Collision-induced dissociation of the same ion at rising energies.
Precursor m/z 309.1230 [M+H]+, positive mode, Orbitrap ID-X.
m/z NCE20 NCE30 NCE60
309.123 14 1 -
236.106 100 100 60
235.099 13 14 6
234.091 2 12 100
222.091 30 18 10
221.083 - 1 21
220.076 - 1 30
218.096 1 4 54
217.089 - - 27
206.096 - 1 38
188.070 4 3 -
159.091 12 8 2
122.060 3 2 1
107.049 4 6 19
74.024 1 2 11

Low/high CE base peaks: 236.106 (C16H14NO+) / 234.091 (C16H12NO+).
FRAGMENTS	236.106 C16H14NO+; 235.099 C16H13NO+; 234.091 C16H12NO+; 222.091 C15H12NO+; 221.083 C15H11NO+; 220.076 C15H10NO+; 218.096 C16H12N+; 217.089 C16H11N+
FORMULA	C18H16N2O3
CLASS	Alkaloids and derivatives > Harmala alkaloids
SMILES	O=C(O)C1Cc2c([nH]c3ccccc23)C(c2ccc(O)cc2)N1
